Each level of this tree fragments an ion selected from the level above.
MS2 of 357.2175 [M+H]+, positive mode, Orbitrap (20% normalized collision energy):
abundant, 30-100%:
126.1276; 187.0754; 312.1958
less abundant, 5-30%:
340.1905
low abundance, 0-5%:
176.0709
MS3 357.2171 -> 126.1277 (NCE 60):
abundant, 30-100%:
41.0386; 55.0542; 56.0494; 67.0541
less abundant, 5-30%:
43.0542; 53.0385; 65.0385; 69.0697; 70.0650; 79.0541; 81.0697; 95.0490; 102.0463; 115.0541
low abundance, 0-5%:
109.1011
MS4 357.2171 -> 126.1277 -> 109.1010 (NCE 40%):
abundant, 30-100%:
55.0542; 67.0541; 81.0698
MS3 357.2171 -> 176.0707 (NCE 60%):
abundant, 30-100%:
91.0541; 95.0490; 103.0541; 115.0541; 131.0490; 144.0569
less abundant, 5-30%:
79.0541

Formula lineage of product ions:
C21H29N2O3+ -(C13H13NO3)-> C8H16N+ -(H3N)-> C8H13+
C21H29N2O3+ -(C11H19NO)-> C10H10NO2+
FORMULA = C21H28N2O3
SMILES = CC1(C)CCC(NC(=O)C2CC23CCOc2ccccc23)(C(N)=O)CC1
